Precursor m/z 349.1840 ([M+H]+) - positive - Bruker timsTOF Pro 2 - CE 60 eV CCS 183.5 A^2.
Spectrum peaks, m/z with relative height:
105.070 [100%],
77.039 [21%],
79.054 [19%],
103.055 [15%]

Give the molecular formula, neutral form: C18H22F2N4O
Label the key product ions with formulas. 105.070 C8H9+, 79.054 C6H7+, 77.039 C6H5+
What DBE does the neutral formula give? 9
What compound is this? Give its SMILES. FC(F)c1cc(C(=O)NC2CCN(Cc3ccccc3C)CC2)n[nH]1
